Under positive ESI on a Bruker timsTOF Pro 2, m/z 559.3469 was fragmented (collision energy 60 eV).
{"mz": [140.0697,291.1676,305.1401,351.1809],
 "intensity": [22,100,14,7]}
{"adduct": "[2M+Na]+", "formula": "C14H24N2O3", "precursor_ion": "C28H48N4NaO6+", "groups": "alcohol, urea, pyrrolidine", "smiles": "O=C(NC(C1CCC1)C1CC1)N1CC(O)CC1CO", "name": "(2S,4S)-N-[cyclobutyl(cyclopropyl)methyl]-4-hydroxy-2-(hydroxymethyl)pyrrolidine-1-carboxamide"}
